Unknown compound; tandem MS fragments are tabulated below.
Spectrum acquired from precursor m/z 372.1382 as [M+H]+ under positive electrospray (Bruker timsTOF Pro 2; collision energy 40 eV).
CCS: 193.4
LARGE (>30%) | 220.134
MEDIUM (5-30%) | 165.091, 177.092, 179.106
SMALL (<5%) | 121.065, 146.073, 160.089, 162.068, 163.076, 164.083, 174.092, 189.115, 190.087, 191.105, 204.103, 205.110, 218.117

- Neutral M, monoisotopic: 371.1304
- Precursor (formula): C19H22N3O3S+
- What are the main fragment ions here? 220.134 C13H18NO2+; 191.105 C12H15O2+; 179.106 C11H15O2+; 177.092 C11H13O2+; 165.091 C10H13O2+
- Fragment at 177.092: C11H13O2+
- Lost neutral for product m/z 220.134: C6H4N2OS
- Formula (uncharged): C19H21N3O3S
- DBE: 11
- Functional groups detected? methoxy; tertiary amine; benzene ring; thiophene
- Best-matching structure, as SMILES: COc1cc2c(cc1OC)CCN(C(C)c1nc(-c3cccs3)no1)C2
- Which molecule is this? 6,7-dimethoxy-2-{1-[3-(thiophen-2-yl)-1,2,4-oxadiazol-5-yl]ethyl}-1,2,3,4-tetrahydroisoquinoline
